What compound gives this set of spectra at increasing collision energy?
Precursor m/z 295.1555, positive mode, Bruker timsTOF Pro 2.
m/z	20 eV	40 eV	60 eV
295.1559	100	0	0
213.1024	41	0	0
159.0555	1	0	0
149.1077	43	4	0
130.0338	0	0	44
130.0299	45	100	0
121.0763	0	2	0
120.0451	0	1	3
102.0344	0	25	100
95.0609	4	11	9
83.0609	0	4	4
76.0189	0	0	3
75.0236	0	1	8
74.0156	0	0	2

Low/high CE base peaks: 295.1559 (C17H19N4O+) / 102.0344 (C7H4N+).
ADDUCT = [M+H]+
FRAGMENTS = 213.1024 C13H13N2O+, 149.1077 C9H13N2+, 130.0299 C8H4NO+, 102.0344 C7H4N+, 95.0609 C5H7N2+
FORMULA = C17H18N4O
SMILES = Cn1cc(C2CCCCN2C(=O)c2cccc(C#N)c2)cn1
